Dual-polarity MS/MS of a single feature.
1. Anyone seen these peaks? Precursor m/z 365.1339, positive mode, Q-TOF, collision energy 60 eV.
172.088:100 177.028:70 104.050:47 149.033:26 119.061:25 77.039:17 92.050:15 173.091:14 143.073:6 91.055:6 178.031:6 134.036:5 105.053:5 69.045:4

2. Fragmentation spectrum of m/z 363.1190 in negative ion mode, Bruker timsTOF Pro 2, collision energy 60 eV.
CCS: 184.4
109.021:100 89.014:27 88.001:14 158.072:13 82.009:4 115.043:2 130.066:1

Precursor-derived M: 364.1266 from 365.1339 as [M+H]+, 364.1263 from 363.1190 as [M-H]-.
Question: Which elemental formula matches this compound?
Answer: C16H15F3N6O
Question: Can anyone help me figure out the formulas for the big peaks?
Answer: from the [M+H]+ precursor, 177.028 C6H4F3N2O+; 149.033 C5H4F3N2+; 134.036 C6H4N3O+; 77.039 C6H5+
Question: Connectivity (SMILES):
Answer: Cn1cc(C(F)(F)F)c(C(=O)NCCc2nc(-c3ccccc3)n[nH]2)n1
